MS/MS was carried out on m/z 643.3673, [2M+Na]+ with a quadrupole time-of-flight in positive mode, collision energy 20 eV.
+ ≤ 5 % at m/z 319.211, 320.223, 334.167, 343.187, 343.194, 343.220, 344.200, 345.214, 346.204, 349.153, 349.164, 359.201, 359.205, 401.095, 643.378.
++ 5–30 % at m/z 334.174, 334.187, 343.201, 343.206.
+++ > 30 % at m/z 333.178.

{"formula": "C16H26N2O4"}
